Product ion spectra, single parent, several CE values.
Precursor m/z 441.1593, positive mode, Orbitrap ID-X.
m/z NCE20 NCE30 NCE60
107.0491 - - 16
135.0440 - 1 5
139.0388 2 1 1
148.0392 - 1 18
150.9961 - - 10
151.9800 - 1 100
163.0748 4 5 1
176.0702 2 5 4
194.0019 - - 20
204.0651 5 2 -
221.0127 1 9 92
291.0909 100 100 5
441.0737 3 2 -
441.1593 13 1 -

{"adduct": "[M+H]+", "fragments": "291.0909 C13H15N4O2S+; 221.0127 C8H5N4O2S+; 107.0491 C7H7O+", "formula": "C22H24N4O4S", "smiles": "CC(C)CCn1c(=O)c2sccc2n2c(=O)n(CC(=O)c3ccc(OCC)cc3)nc12"}
